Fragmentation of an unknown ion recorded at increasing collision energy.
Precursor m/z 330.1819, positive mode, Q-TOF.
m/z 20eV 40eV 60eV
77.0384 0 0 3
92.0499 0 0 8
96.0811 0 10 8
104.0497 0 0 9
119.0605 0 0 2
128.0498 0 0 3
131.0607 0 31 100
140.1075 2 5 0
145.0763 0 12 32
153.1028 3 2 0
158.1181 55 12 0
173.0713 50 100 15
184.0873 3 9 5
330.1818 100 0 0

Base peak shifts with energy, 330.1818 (C18H24N3O3+) first, then 131.0607 (C8H7N2+) at the top of the ramp.
Adduct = [M+H]+
Formula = C18H23N3O3
Smiles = O=C(O)CCC1CCCN(C(=O)CCc2nc3ccccc3[nH]2)C1
